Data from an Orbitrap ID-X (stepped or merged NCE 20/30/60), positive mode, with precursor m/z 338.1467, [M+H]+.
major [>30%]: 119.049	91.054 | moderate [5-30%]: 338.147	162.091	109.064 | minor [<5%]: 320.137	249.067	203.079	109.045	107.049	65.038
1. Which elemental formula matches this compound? C17H18F3N3O
2. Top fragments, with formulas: 162.091 C10H12NO+; 119.049 C8H7O+; 91.054 C7H7+
3. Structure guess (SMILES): Cc1ccccc1C(=O)NCCn1nc(C(F)(F)F)cc1C1CC1
